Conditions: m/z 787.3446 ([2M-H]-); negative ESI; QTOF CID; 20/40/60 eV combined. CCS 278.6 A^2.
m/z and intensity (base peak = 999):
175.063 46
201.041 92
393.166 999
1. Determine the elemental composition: C20H22N6O3
2. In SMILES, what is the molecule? O=C(Nc1cccc(C(=O)NC(C)(C)C)c1)c1cnn(-c2ccc(=O)[nH]n2)c1C
